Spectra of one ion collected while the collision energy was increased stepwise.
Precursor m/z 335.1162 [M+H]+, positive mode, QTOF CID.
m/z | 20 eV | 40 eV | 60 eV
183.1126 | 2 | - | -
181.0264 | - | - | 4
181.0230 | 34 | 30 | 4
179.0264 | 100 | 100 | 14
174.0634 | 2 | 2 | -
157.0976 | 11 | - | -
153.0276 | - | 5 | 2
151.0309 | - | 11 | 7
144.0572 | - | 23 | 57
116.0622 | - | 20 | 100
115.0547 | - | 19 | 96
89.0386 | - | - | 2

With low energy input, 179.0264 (C10H8ClO+) is the prominent product ion; with high energy input, 116.0622 (C9H8+) is.
formula	C17H19ClN2O3
name	N-[1-(5-chloro-1-benzofuran-2-yl)ethyl]-1-ethyl-5-oxopyrrolidine-3-carboxamide
smiles	CCN1CC(C(=O)NC(C)c2cc3cc(Cl)ccc3o2)CC1=O
